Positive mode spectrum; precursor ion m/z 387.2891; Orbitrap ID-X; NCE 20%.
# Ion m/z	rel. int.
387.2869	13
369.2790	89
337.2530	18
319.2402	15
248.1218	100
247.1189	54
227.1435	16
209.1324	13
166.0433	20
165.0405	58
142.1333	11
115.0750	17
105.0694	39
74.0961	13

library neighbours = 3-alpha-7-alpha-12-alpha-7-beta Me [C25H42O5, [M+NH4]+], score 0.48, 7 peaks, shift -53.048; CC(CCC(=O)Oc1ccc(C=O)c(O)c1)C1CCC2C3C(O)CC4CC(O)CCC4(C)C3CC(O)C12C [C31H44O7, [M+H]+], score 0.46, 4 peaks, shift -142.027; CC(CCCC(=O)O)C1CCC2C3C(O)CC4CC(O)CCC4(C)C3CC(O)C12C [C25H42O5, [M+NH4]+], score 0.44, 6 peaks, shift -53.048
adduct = [M+H-2H2O]+
neutral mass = 422.3032
formula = C25H42O5
np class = Terpenoids > Steroids
groups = ester; alcohol; methoxy; steroid-type tetracycle
smiles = COC(=O)CCC(C)C1CCC2C3C(O)CC4CC(O)CCC4(C)C3CC(O)C12C
name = Methyl cholate
